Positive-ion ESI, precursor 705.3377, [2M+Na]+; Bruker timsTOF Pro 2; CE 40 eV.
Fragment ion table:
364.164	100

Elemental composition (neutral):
C19H23N3O3
Anyone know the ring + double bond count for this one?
10
